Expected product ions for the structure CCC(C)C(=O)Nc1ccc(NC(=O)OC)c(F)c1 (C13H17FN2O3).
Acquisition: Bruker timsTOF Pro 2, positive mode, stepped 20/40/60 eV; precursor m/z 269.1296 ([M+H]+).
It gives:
98.0407 [4] 110.0407 [2] 111.0484 [3] 125.0517 [52] 153.0467 [37]
185.0727 [19] 209.1090 [4] 237.1043 [30] 269.1300 [100]
Collision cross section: 163.2
